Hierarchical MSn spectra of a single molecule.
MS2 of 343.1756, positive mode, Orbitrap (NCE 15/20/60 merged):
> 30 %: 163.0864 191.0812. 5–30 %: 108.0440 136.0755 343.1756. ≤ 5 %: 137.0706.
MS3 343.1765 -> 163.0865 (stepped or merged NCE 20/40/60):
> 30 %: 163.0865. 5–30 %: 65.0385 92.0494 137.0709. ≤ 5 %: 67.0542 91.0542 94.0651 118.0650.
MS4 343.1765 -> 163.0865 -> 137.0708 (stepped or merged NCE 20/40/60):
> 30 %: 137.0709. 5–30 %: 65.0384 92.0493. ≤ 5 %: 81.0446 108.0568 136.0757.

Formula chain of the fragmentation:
C18H23N4O3+ -(C9H12N2O2)-> C9H11N2O+ -(C2H2)-> C7H9N2O+
State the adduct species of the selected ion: [M+H]+. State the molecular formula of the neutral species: C18H22N4O3. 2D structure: CCOc1ccc(CNC(=O)C(C)n2nc3c(cc2=O)CCC3)cn1.
